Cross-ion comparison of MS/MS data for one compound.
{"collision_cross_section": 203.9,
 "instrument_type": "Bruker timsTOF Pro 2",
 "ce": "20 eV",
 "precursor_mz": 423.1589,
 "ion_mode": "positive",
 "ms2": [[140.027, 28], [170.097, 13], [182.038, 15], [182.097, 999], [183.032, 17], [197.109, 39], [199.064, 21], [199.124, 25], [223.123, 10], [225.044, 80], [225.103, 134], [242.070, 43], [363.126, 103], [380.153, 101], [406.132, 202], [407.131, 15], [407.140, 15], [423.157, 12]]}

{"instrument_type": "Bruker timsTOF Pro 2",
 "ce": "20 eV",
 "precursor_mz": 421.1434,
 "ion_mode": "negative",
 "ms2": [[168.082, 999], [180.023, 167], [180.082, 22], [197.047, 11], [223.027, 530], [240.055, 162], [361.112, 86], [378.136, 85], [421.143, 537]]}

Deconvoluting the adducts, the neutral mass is 422.1516 from 423.1589 as [M+H]+, 422.1507 from 421.1434 as [M-H]-.
{"formula": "C23H23ClN4O2", "fragments": "from the [M-H]- precursor, 361.112 C22H18ClN2O-, 240.055 C10H11ClN3O2-, 223.027 C10H8ClN2O2-, 180.023 C9H7ClNO-, 168.082 C12H10N-", "smiles": "NC(=O)NC(CC(=O)N1CC=C(c2c[nH]c3ccccc23)CC1)c1ccccc1Cl"}
